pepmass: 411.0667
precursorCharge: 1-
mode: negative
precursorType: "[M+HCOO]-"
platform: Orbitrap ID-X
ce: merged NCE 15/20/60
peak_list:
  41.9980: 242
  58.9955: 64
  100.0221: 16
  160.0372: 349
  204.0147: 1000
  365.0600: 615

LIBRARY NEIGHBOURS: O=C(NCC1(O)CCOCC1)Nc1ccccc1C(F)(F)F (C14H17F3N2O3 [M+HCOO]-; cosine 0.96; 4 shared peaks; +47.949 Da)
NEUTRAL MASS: 366.0684
FORMULA: C14H17F3N2O2S2
GROUPS: alcohol; urea; thioether; benzene ring; trifluoromethyl
SMILES: O=C(NCC1(O)CSCCSC1)Nc1ccc(C(F)(F)F)cc1
